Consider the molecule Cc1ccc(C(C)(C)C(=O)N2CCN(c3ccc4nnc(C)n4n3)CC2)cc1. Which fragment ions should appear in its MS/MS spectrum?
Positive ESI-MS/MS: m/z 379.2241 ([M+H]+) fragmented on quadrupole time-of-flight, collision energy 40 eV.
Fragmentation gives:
105.070 156,
133.102 671 [C10H13+],
135.067 167 [C6H7N4+],
162.078 134 [C7H8N5+],
176.094 184 [C8H10N5+],
190.109 222 [C9H12N5+],
191.115 121,
217.120 175 [C10H13N6+],
218.128 239,
219.135 138 [C10H15N6+],
379.225 1000 [C21H27N6O+]
CCS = 195.5
